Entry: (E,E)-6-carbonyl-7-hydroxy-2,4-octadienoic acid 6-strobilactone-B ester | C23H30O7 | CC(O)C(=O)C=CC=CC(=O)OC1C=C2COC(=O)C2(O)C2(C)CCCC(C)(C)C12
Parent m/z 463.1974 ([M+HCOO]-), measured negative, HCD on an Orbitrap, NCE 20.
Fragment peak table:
44.9978 46 CHO2-
125.0607 7 C7H9O2-
151.0400 19 C8H7O3-
165.0191 4 C8H5O4-
169.0506 100 C8H9O4-
